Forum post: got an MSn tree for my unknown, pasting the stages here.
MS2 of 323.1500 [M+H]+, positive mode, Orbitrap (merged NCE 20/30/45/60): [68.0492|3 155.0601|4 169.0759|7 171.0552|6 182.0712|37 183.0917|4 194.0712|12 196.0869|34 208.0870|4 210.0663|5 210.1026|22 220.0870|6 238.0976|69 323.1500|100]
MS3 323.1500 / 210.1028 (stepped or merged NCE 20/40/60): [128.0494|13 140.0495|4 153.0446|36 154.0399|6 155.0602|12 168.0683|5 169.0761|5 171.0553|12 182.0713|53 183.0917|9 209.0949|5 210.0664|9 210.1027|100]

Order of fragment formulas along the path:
C18H19N4O2+, minus C5H7NO2 gives C13H12N3+
Question: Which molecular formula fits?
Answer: C18H18N4O2
Question: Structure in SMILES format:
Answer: N#Cc1cc2ccccc2nc1N1CCOC(C(=O)NC2CC2)C1
Question: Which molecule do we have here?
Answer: 4-(3-cyanoquinolin-2-yl)-N-cyclopropylmorpholine-2-carboxamide
